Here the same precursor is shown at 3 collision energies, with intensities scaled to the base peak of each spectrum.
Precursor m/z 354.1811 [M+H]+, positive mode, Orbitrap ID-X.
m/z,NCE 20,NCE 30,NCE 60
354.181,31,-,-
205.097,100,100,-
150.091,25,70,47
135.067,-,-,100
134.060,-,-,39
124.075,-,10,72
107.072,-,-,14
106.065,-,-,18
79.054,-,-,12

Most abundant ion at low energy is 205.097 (C11H13N2O2+); at high energy it is 135.067 (C8H9NO+).
- Empirical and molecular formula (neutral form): C20H23N3O3
- Putative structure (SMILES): COc1ccc(C)cc1N1CC(C(=O)NCc2cccc(C)n2)CC1=O
